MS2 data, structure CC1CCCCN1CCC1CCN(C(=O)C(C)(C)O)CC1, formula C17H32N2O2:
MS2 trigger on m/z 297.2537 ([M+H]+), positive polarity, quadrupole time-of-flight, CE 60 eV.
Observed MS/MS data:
mz,intensity,formula
67.054,4,C5H7+
70.065,5,C4H8N+
81.070,3,C6H9+
82.065,7,C5H8N+
83.085,3,C6H11+
84.081,6,C5H10N+
95.085,3,C7H11+
96.081,6,C6H10N+
110.096,7,C7H12N+
112.112,100,C7H14N+
124.113,4,C8H14N+
152.143,7,C10H18N+
